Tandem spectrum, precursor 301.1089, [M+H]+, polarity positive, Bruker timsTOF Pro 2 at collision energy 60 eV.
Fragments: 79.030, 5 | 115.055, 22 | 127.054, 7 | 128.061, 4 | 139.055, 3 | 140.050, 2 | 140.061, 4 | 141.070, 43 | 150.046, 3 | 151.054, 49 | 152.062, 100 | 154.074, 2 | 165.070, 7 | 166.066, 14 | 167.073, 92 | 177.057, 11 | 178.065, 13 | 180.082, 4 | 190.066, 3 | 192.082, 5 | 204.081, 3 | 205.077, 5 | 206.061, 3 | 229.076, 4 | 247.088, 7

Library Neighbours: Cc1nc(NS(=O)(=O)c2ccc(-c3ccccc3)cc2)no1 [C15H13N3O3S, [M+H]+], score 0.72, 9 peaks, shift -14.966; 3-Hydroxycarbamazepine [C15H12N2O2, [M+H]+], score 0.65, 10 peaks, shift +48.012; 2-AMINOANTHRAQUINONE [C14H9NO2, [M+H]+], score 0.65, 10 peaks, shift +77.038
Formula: C18H12N4O
Fragments: 205.077 C14H9N2+, 79.030 C4H3N2+
Rdbe: 15
Name: 6-phenyl-2-(pyrimidin-4-yl)-3,4-dihydroquinazolin-4-one
Smiles: O=c1[nH]c(-c2ccncn2)nc2ccc(-c3ccccc3)cc12
